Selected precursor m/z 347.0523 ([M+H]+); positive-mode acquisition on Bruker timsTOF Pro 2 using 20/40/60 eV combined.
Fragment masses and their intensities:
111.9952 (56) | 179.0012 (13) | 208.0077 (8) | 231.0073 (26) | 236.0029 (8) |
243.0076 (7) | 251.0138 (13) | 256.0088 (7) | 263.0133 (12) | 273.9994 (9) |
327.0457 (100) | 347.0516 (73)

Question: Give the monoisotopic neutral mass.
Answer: 346.0444
Question: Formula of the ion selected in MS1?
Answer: C13H11ClF3N4O2+
Question: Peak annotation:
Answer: 327.0457 C13H10ClF2N4O2+, 273.9994 C10H4ClF3N3O+, 263.0133 C11H5ClFN4O+, 256.0088 C10H5ClF2N3O+, 231.0073 C10H4ClN4O+, 208.0077 C9H4ClFN3+
Question: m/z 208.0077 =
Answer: C9H4ClFN3+
Question: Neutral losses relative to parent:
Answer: FH (hydrogen fluoride) to 327.0457
Question: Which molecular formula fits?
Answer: C13H10ClF3N4O2
Question: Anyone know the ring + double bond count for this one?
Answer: 9
Question: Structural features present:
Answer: amide, alcohol, pyridine, pyrazole, trifluoromethyl, aryl chloride
Question: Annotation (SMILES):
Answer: O=C(c1cnn(-c2ncccc2Cl)c1C(F)(F)F)N1CC(O)C1
